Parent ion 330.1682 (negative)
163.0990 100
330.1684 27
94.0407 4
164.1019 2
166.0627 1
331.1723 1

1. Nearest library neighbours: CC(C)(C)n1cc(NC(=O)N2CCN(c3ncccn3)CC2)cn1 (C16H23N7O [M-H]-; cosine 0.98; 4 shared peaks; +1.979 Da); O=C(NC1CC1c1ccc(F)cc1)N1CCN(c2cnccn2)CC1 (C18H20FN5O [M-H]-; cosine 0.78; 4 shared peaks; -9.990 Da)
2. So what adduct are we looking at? [M-H]-
3. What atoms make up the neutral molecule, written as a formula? C15H21N7O2
4. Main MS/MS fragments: 163.0990 C8H11N4-, 94.0407 C4H4N3-
5. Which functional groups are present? methoxy; urea; piperazine; pyrazole; pyrimidine
6. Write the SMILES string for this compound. COCCn1cc(NC(=O)N2CCN(c3ncccn3)CC2)cn1
7. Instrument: Bruker timsTOF Pro 2
8. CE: 20 eV
9. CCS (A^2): 190.5
